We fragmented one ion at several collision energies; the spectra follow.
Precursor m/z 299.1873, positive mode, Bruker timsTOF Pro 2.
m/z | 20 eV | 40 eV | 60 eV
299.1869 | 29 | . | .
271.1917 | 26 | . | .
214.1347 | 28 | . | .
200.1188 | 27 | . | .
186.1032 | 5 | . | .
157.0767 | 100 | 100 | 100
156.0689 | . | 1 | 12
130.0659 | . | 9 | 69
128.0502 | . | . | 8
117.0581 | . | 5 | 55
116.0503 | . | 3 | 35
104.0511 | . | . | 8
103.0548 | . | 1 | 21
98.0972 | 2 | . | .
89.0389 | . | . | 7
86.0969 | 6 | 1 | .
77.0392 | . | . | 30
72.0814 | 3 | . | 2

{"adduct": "[M+H]+", "fragments": "271.1917 C16H23N4+; 214.1347 C13H16N3+; 200.1188 C12H14N3+; 157.0767 C10H9N2+; 156.0689 C10H8N2+; 77.0392 C6H5+", "formula": "C17H22N4O", "smiles": "CCN1CCCN(Cc2ccn(-c3ccccc3)n2)CC1=O"}
